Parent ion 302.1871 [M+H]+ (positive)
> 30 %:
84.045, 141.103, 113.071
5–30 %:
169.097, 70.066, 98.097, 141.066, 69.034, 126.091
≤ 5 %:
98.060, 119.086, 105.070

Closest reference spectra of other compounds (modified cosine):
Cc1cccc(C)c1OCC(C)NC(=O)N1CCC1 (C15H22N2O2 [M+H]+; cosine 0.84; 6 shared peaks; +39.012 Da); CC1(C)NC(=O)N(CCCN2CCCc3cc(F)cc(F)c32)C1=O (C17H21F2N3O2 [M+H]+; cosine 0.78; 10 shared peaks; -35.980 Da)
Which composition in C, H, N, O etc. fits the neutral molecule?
C17H23N3O2
Label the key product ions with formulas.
169.097 C8H13N2O2+, 141.103 C7H13N2O+, 141.066 C6H9N2O2+, 113.071 C5H9N2O+, 98.097 C6H12N+, 84.045 C4H6NO+, 70.066 C4H8N+, 69.034 C4H5O+
Unsaturation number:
8
Candidate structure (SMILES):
CC1(C)NC(=O)N(CCCN2CCc3ccccc3C2)C1=O
What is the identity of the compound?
5,5-dimethyl-3-[3-(1,2,3,4-tetrahydroisoquinolin-2-yl)propyl]imidazolidine-2,4-dione
MS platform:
Bruker timsTOF Pro 2
CE:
60 eV
Collision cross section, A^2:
172.3
